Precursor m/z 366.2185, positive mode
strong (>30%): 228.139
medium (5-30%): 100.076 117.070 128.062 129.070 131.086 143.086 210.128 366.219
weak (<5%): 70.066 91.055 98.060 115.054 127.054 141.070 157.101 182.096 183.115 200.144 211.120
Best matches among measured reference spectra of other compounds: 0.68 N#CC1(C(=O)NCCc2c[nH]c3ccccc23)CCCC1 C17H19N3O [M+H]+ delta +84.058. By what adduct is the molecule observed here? [M+H]+. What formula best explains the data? C22H27N3O2. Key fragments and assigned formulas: 228.139 C15H18NO+; 143.086 C11H11+; 131.086 C10H11+; 129.070 C10H9+; 117.070 C9H9+. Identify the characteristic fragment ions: 91.055 = benzyl/tropylium. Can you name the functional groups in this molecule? urea, benzene ring, pyrrolidine. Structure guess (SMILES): Cc1noc(C2CC2)c1NC(=O)N1CCCC1C1CCCc2ccccc21. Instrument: Bruker timsTOF Pro 2. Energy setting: 20/40/60 eV combined. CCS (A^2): 182.6.
